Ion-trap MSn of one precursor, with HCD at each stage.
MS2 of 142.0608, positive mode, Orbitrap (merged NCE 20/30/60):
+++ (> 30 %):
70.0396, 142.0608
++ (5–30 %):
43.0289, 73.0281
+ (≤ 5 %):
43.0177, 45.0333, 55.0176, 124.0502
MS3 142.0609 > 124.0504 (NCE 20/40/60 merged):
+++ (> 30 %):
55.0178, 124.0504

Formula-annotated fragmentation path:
C5H8N3O2+ -(H2O)-> C5H6N3O+
Q: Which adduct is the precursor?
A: [M+H]+
Q: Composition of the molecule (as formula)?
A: C5H7N3O2
Q: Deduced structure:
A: O=C(O)CCn1cncn1
Q: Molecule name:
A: 3-(1H-1,2,4-Triazol-1-yl)propanoic acid
